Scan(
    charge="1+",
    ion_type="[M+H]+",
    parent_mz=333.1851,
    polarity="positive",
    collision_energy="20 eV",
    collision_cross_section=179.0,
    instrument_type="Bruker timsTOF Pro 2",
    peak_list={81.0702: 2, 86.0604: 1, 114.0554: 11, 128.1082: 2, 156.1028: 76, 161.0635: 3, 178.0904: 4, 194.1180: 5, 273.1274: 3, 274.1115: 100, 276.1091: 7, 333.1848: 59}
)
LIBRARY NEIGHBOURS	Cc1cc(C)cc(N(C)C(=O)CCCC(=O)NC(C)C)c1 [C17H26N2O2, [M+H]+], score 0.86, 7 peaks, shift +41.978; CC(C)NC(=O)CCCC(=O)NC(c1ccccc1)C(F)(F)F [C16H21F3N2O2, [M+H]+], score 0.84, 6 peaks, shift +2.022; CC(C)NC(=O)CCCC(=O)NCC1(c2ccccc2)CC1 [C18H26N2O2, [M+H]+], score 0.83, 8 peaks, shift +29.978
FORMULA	C15H28N2O4S
GROUPS	amide, sulfone
SMILES	C(CCC(=O)NC1CCCC(S(C)(=O)=O)C1)C(=O)NC(C)C
